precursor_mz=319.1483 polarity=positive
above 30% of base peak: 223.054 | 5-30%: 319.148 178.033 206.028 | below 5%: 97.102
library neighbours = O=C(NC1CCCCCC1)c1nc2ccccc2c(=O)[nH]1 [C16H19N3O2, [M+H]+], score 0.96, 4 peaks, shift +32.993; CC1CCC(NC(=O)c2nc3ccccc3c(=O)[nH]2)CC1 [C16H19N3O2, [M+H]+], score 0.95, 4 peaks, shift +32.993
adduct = [M+H]+
formula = C17H22N2O2S
groups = amide, thiophene
smiles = Cc1oc(-c2ccsc2)nc1CC(=O)NC1(C)CCCCC1
name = 2-[5-methyl-2-(thiophen-3-yl)-1,3-oxazol-4-yl]-N-(1-methylcyclohexyl)acetamide
instrument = Bruker timsTOF Pro 2
collision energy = 20 eV
ccs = 181.4
